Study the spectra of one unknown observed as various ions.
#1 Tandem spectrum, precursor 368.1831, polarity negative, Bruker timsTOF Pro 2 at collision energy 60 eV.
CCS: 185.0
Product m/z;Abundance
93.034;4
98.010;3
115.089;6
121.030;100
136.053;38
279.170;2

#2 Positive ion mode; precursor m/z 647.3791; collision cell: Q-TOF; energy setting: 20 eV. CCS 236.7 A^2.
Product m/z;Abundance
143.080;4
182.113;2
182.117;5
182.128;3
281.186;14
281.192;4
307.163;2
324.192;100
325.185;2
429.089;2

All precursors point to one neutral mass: 323.1849 from 368.1831 as [M+HCOO]-, 323.1859 from 647.3791 as [2M+H]+.
1. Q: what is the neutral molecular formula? C16H25N3O4
2. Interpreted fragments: from the [M+HCOO]- precursor, 136.053 C6H6N3O-; 121.030 C7H5O2-; 115.089 C5H11N2O-; 93.034 C6H5O-
3. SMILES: COc1ccc(CCNC(=O)C(NC(N)=O)C(C)C)cc1OC
